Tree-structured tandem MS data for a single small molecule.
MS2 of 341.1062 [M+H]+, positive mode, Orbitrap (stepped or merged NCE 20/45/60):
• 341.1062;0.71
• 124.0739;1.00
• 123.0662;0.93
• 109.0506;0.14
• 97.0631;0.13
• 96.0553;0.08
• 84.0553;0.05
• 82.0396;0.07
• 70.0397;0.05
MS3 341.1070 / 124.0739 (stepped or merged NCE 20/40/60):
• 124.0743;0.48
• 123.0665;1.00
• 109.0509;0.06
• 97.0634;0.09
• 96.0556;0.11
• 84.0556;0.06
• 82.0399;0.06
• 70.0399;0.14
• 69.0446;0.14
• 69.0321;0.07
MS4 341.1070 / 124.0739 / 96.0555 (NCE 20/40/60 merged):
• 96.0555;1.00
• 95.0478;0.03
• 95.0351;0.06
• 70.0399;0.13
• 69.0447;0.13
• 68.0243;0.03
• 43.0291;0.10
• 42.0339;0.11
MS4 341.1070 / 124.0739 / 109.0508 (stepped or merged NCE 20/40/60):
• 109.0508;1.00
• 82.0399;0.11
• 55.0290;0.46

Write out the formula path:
C17H17N4O2S+, minus C12H9O2S gives C5H8N4+, minus CH2N gives C4H6N3+
C17H17N4O2S+, minus C12H9O2S gives C5H8N4+, minus CH3 gives C4H5N4+
Question: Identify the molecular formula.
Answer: C17H16N4O2S
Question: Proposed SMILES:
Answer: O=S(=O)(c1cccc(-c2ccccc2)c1)N1CCCn2ncnc21
